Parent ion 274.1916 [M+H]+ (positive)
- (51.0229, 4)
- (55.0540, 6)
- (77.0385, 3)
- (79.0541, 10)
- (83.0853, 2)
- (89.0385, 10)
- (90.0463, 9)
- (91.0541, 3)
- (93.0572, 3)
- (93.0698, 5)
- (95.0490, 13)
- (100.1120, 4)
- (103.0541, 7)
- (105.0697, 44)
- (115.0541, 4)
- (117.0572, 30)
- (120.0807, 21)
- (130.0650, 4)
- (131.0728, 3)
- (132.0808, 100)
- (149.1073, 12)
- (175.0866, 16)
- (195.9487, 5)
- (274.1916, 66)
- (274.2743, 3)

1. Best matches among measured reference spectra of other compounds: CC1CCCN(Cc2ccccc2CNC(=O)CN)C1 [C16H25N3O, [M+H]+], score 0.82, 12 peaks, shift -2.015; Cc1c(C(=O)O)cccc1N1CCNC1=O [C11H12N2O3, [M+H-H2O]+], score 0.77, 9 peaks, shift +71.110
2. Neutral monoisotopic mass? 273.1841
3. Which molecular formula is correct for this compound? C16H23N3O
4. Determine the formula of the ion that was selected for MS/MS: C16H24N3O+
5. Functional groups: secondary amine, urea, benzene ring
6. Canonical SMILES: O=C(NCc1ccc2c(c1)CNC2)NC1CCCCC1
7. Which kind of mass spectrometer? Orbitrap ID-X, MSn scans merged into one pseudo-MS2
8. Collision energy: stepped or merged NCE 20/30/40/60
